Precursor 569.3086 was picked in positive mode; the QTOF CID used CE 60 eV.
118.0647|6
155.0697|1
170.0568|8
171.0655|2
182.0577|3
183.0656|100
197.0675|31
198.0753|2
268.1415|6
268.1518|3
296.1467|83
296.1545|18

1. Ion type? [2M+Na]+
2. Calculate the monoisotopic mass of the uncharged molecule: 273.1590
3. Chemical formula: C14H19N5O
4. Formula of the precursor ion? C28H38N10NaO2+
5. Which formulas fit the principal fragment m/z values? 296.1467 C14H19N5NaO+; 170.0568 C9H9NNaO+; 118.0647 C8H8N+
6. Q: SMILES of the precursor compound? n1(CCCC)nnc(CN(C)C(=O)c2ccccc2)n1
